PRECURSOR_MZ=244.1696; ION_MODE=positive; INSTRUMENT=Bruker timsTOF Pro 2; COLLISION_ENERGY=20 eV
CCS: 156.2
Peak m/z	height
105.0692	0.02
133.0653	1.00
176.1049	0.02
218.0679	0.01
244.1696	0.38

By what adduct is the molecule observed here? [M+H-NH3]+. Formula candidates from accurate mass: C16H24N2O (0.0 ppm), C9H21FN8 (+6.0 ppm), C14H29O2P (-6.3 ppm), C15H29ClO (-7.0 ppm); 5 CHNOPSFCl formulas within 10 ppm. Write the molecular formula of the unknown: C16H24N2O. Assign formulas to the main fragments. 133.0653 C9H9O+. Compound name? 1-[1-(4-ethylbenzoyl)piperidin-3-yl]ethan-1-amine. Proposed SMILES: CCc1ccc(C(=O)N2CCCC(C(C)N)C2)cc1.
